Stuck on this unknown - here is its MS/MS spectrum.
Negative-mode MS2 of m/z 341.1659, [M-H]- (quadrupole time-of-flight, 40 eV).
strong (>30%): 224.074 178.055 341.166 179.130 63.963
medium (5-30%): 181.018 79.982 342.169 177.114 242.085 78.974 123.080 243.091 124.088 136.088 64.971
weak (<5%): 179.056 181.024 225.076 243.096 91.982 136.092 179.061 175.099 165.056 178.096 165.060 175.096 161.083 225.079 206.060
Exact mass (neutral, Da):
342.1726
Write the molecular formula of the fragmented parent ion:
C15H25N4O3S-
Major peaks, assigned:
181.018 C6H5N4OS-; 179.130 C9H15N4-; 178.055 C6H12NO3S-; 79.982 H2NO2S-; 63.963 O2S-
Annotation, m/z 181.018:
C6H5N4OS-
What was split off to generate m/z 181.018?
C9H20O2
Assigned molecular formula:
C15H26N4O3S
Calc. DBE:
5
Does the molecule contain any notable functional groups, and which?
sulfonamide
Any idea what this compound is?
1-(oxan-2-yl)-N-[3-(propan-2-yl)-5H,6H,7H,8H-[1,2,4]triazolo[4,3-a]pyridin-6-yl]methanesulfonamide
SMILES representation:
CC(C)c1nnc2n1CC(NS(=O)(=O)CC1CCCCO1)CC2
